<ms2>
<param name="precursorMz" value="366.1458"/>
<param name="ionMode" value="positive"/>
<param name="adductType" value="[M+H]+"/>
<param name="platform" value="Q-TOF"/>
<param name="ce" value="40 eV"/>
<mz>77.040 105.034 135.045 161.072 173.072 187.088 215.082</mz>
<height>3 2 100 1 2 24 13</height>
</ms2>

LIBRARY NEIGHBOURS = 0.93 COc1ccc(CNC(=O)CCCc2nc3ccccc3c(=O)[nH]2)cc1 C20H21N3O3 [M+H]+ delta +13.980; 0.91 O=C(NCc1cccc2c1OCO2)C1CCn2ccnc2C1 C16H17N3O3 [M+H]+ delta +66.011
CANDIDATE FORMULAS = C10H23ClF3N7S (+2.5 ppm), C20H19N3O4 (+2.6 ppm), C15H25FNO6P (-5.0 ppm), C15H25F2N3OS2 (-6.0 ppm); 85 CHNOPSFCl formulas within 10 ppm
FORMULA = C20H19N3O4
RDBE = 13
GROUPS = amide, benzene ring, pyrimidine
NAME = N-[(1,3-dioxaindan-5-yl)methyl]-4-(4-oxo-3,4-dihydroquinazolin-2-yl)butanamide
SMILES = O=C(CCCc1nc2ccccc2c(=O)[nH]1)NCc1ccc2c(c1)OCO2
